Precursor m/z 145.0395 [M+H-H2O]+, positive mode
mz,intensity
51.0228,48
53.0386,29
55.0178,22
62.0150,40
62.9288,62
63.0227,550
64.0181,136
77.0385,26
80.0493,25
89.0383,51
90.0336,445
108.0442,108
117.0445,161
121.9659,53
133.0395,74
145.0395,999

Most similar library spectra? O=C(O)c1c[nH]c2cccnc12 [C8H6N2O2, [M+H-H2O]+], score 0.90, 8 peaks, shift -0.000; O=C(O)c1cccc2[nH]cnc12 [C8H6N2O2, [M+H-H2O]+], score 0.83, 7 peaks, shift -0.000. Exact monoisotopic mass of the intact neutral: 162.0429. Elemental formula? C8H6N2O2. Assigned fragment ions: 133.0395 C7H5N2O+, 117.0445 C7H5N2+. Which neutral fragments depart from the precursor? CO (carbon monoxide) to 117.0445. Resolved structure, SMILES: c1(C(=O)O)ccc2cccnn12. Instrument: Orbitrap ID-X, MSn scans merged into one pseudo-MS2. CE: NCE 20/40/45/60 merged.
